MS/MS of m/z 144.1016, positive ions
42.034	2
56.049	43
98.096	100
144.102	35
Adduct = [M+H]+
Candidate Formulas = C7H13NO2 (-2.1 ppm)
Formula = C7H13NO2
Fragments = 98.096 C6H12N+, 56.049 C3H6N+
Neutral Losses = CH2O2 (formic acid (or H2O + CO)) to 98.096
Groups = carboxylic acid; secondary amine; piperidine
Smiles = CC1CCNC(C(=O)O)C1
Instrument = Orbitrap ID-X
Collision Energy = stepped or merged NCE 20/30/60
